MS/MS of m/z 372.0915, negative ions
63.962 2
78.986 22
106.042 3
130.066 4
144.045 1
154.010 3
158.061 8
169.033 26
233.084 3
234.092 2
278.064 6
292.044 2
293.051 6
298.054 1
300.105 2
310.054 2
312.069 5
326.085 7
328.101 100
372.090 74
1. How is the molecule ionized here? [M-H]-
2. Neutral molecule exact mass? 373.0984
3. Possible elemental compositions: C19H19NO5S (+1.0 ppm), C12H19F3N3O5P (-7.1 ppm), C12H11F4N9O (-9.4 ppm); 115 CHNOPSFCl formulas within 10 ppm
4. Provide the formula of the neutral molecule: C19H19NO5S
5. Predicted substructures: carboxylic acid; amide; sulfone; benzene ring
6. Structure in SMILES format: Cc1ccc(S(C)(=O)=O)cc1C(=O)N1Cc2ccccc2CC1C(=O)O
7. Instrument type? Bruker timsTOF Pro 2
8. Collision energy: 20/40/60 eV combined
9. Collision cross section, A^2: 185.2
